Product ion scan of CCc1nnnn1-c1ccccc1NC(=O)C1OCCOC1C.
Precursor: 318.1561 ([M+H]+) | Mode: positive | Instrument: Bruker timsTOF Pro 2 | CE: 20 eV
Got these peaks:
> 30 %: m/z 162.103 101.060 [C5H9O2+] 190.109 [C9H12N5+]
5–30 %: m/z 262.156 318.157 [C15H20N5O3+] 172.088 202.099
≤ 5 %: m/z 218.130 188.082 200.120 134.072
CCS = 172.2
